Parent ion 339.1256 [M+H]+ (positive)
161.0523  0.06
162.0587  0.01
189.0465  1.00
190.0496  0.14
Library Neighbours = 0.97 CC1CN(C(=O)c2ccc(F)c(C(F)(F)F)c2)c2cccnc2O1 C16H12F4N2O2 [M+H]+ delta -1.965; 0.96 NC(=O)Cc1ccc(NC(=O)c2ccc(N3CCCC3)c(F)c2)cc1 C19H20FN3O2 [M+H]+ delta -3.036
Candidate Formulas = C9H17F2N8O2P (+0.9 ppm), C18H15FN4O2 (+1.2 ppm), C7H21ClF2N8OS (-9.6 ppm); 72 CHNOPSFCl formulas within 10 ppm
Formula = C18H15FN4O2
Fragments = 189.0465 C10H6FN2O+, 161.0523 C9H6FN2+
Smiles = NC(=O)Cc1ccc(NC(=O)c2ccc(-n3cccn3)c(F)c2)cc1
Instrument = Bruker timsTOF Pro 2
Collision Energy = 40 eV
Ccs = 170.3
